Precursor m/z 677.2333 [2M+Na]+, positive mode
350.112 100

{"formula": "C17H17N3O4", "instrument": "Bruker timsTOF Pro 2", "collision_energy": "40 eV", "ccs": "249.1"}
